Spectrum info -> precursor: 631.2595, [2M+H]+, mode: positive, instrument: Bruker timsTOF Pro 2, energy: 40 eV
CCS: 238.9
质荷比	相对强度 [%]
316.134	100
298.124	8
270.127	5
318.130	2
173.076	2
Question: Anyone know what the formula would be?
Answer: C13H21N3O4S
Question: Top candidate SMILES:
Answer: CC(C)Cn1cnc(S(=O)(=O)N2CCC(C(=O)O)CC2)c1
